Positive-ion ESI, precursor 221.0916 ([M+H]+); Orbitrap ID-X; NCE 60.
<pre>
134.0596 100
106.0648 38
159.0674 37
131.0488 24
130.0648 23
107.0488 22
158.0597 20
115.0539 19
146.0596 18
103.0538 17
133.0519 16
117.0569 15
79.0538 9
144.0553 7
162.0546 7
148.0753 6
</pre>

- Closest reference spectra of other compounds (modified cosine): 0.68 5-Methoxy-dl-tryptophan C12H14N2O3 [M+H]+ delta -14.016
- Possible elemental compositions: C9H14F2N2S (-1.1 ppm), C11H12N2O3 (-2.1 ppm), C6H12F4N2O2 (+3.8 ppm); 4 CHNOPSFCl formulas within 5 ppm
- Proposed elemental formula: C11H12N2O3
- Motif-indicating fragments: 130.0648 = indolylmethyl (quinolinium)
- What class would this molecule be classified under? Indoles and derivatives / Tryptamines and derivatives
- Predicted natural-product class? Amino acids and Peptides > Small peptides > Aminoacids
- Give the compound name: 5-hydroxy-L-tryptophan
- Proposed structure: NC(Cc1c[nH]c2ccc(O)cc12)C(=O)O
